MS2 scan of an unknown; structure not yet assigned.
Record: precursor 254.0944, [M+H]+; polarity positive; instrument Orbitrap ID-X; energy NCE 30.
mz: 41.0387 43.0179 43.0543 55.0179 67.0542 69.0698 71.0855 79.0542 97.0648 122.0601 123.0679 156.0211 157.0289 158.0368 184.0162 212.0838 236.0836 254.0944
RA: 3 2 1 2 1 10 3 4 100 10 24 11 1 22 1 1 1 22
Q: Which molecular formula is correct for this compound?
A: C13H16ClNO2
Q: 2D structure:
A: COc1ccc(NC(=O)C2CC2(C)C)cc1Cl
